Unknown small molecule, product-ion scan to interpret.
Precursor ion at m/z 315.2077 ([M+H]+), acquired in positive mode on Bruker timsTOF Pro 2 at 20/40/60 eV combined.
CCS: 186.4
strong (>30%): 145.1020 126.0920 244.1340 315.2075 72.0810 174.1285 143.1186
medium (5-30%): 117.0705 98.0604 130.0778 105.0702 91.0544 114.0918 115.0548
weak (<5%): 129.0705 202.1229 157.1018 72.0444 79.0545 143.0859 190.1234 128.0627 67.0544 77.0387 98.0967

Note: [M+H]+ assumed; M = 315.2077 - 1.0073 = 314.2004 Da.
Q: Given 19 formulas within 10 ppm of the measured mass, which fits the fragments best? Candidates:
C12H26N8S +1.0 ppm, 65%
C10H28FN6O2P +2.8 ppm, 66%
C19H26N2O2 +3.2 ppm, 100%
C9H24F2N8O2 +4.4 ppm, 68%
C12H23FN8O +8.1 ppm, 84%
Chosen: C19H26N2O2. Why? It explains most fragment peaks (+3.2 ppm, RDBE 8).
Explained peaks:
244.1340 C15H18NO2+, loss of pyrrolidine (C4H9N)
174.1285 C12H16N+, loss of C7H11NO2
145.1020 C11H13+, loss of C8H14N2O2
143.1186 C7H15N2O+, loss of C12H12O
130.0778 C10H10+, loss of C9H17N2O2
126.0920 C7H12NO+, loss of C12H15NO
117.0705 C9H9+, loss of C10H18N2O2
98.0604 C5H8NO+, loss of C14H19NO
72.0810 C4H10N+, loss of C15H17NO2
Fragment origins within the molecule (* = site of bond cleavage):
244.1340 *C(=O)CCNC(=O)Cc1ccc2c(c1)CCCC2
145.1020 *Cc1ccc2c(c1)CCCC2
143.1186 *NCCC(=O)N1CCCC1
130.0778 *c1ccc2c(c1)CCCC2
Record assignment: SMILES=O=C(Cc1ccc2c(c1)CCCC2)NCCC(=O)N1CCCC1; formula=C19H26N2O2
